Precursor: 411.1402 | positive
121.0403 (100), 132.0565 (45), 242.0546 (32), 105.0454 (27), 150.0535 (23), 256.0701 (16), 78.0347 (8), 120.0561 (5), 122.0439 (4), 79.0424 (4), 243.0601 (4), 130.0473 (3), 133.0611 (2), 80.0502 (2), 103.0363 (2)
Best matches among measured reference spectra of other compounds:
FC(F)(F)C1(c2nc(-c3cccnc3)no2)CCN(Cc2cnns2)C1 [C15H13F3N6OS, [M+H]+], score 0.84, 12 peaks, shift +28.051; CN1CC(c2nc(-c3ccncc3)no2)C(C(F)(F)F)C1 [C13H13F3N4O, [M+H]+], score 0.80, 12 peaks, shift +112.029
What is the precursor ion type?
[M+H]+
What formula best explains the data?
C17H17F3N6O3
Substructure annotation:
methoxy, tertiary amine, pyridine, pyrrolidine, trifluoromethyl
Please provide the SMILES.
COCc1noc(CN2CCC(c3nc(-c4ccncc4)no3)(C(F)(F)F)C2)n1
Instrument:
Bruker timsTOF Pro 2
Energy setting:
60 eV
CCS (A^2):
186.0
